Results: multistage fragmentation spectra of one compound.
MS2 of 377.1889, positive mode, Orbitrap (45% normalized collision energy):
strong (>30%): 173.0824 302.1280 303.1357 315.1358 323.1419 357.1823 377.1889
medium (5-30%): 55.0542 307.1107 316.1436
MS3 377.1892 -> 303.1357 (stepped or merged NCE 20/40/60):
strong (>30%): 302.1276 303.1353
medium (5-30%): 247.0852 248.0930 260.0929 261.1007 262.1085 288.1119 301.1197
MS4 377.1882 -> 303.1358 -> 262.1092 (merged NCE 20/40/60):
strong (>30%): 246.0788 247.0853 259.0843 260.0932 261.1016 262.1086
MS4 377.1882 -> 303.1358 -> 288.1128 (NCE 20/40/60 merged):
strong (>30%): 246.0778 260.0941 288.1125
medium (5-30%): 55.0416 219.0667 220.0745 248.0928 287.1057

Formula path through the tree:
C21H22FN6+ -(C4H7F)-> C17H15N6+ -(C2H3N)-> C15H12N5+
C21H22FN6+ -(C4H7F)-> C17H15N6+ -(CH3)-> C16H12N6+
Ionization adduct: [M+H]+. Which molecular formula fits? C21H21FN6. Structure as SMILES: Cc1c(F)c(Nc2ccc(-c3cn(C)cn3)cn2)cc2c1ncn2CC1CC1.
